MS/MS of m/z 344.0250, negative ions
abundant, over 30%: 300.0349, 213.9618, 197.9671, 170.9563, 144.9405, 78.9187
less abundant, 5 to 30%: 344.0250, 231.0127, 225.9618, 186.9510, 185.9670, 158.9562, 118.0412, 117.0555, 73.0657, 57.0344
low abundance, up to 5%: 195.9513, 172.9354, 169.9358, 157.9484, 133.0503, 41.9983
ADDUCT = [M-H]-
FORMULA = C12H16BrN3O4
FRAGMENTS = 213.9618 C6H5BrN3O-, 197.9671 C6H5BrN3-, 170.9563 C5H4BrN2-, 144.9405 C3H2BrN2-, 78.9187 Br-
DIAGNOSTIC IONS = 78.9187 = bromide
SMILES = CC(C)(C)OC(=O)N1CCn2c(nc(Br)c2C(=O)O)C1
INSTRUMENT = Orbitrap ID-X, MSn scans merged into one pseudo-MS2
COLLISION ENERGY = merged NCE 15/20/40/60
